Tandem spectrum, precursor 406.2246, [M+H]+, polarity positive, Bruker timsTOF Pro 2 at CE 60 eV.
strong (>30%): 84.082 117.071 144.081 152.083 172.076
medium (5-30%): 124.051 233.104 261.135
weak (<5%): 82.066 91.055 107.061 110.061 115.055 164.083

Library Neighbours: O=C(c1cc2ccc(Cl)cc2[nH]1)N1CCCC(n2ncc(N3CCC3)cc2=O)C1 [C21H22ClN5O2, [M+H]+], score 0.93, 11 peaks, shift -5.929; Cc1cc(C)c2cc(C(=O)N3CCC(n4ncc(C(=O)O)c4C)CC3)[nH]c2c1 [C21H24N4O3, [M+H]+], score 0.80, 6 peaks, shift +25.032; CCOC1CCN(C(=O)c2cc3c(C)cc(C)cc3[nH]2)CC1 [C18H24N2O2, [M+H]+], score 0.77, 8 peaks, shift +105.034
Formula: C23H27N5O2
Precursor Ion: C23H28N5O2+
Diagnostic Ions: 84.082 = tetrahydropyridinium (piperidine type)
Smiles: Cc1cc(C)c2cc(C(=O)N3CCCC(n4ncc(N5CCC5)cc4=O)C3)[nH]c2c1
